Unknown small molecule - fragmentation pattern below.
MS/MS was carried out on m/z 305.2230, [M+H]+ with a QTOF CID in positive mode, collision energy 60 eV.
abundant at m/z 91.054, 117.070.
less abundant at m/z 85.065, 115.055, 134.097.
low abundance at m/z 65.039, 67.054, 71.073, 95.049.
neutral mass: 304.2151
precursor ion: C18H29N2O2+
fragments: 134.097 C9H12N+, 117.070 C9H9+, 115.055 C9H7+, 91.054 C7H7+, 85.065 C5H9O+
diagnostic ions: 91.054 = benzyl/tropylium
formula: C18H28N2O2
rdbe: 6
groups: amide, methoxy, tertiary amine, benzene ring
smiles: COC1(CC(=O)NC(Cc2ccccc2)CN(C)C)CCC1
